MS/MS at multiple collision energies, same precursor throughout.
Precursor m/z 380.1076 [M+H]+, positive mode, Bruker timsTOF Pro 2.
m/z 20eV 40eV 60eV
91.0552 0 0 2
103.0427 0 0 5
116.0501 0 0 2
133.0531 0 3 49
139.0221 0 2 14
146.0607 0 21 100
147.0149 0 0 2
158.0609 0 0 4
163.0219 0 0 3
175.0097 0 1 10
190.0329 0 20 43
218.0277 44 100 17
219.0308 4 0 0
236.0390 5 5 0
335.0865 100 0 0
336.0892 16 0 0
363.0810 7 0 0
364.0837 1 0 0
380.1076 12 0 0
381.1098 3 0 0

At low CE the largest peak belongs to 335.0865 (C19H15N2O2S+); by high CE, 146.0607 (C9H8NO+) is largest.
1. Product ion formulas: 335.0865 C19H15N2O2S+, 218.0277 C11H8NO2S+, 190.0329 C10H8NOS+, 175.0097 C9H5NOS+, 146.0607 C9H8NO+, 133.0531 C8H7NO+
2. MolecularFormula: C20H17N3O3S
3. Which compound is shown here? (2S)-1-[2-(4-methoxyphenyl)-1,3-thiazole-4-carbonyl]-2,3-dihydro-1H-indole-2-carboxamide
4. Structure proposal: C1(C(N)=O)Cc2ccccc2N1C(=O)c1csc(-c2ccc(OC)cc2)n1
